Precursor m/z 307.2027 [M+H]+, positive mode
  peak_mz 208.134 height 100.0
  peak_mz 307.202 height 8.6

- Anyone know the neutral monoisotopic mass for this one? 306.1943
- Empirical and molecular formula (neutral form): C17H26N2O3
- Which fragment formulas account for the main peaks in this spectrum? 208.134 C12H18NO2+
- To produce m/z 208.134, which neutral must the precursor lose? C5H9NO
- Structure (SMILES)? CC(C)(NCC(O)COc1ccccc1)C(=O)N1CCCC1
- Can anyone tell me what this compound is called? 2-[(2-hydroxy-3-phenoxypropyl)amino]-2-methyl-1-(pyrrolidin-1-yl)propan-1-one
- Instrument: Bruker timsTOF Pro 2
- CE: 20 eV
- Collision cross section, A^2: 177.1
